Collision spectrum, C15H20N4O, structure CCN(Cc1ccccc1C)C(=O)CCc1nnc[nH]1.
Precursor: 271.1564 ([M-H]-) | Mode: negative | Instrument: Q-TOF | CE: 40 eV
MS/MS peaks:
- abundant, > 30 %: 94.0418 [C4H4N3-]	122.0359 [C5H4N3O-]
- less abundant, 5–30 %: 81.0339 [C5H5O-]	95.0259	96.0569 [C4H6N3-]	167.0938 [C7H11N4O-]
Collision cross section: 166.0
